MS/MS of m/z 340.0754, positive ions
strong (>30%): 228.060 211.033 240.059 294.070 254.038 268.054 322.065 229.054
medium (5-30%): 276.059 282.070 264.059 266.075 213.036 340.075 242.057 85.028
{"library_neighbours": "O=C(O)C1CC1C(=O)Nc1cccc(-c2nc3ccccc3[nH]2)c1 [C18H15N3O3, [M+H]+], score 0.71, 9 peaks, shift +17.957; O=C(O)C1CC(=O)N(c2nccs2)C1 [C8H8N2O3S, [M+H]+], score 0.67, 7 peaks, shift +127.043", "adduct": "[M+H]+", "formula": "C17H13N3O3S", "fragments": "322.065 C17H12N3O2S+, 294.070 C16H12N3OS+, 276.059 C16H10N3S+, 268.054 C14H10N3OS+, 254.038 C13H8N3OS+, 240.059 C13H10N3S+, 228.060 C12H10N3S+, 211.033 C12H7N2S+", "neutral_losses": "H2O (water) to 322.065; CH2O2 (formic acid (or H2O + CO)) to 294.070", "groups": "lactone, amide, benzene ring, pyridine, thiazole", "smiles": "O=C1CC(C(=O)Nc2ccc(-c3nc4ccccc4s3)cn2)CO1", "instrument": "Bruker timsTOF Pro 2", "collision_energy": "40 eV", "ccs": "183.9"}
